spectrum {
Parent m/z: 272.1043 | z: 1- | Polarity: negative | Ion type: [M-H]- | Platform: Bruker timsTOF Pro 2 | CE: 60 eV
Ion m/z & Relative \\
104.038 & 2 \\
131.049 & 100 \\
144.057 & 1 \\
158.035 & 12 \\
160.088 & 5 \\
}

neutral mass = 273.1113
candidate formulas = C14H15N3O3 (+0.9 ppm), C11H16FN3O4 (-3.3 ppm), C8H20ClN3O5 (+8.9 ppm), C9H21FNO5P (-9.4 ppm); 25 CHNOPSFCl formulas within 10 ppm
formula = C14H15N3O3
precursor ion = C14H14N3O3-
fragments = 160.088 C9H10N3-; 158.035 C8H4N3O-
smiles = CCn1ncc2ccc(NC(=O)C3(C(=O)O)CC3)cc21
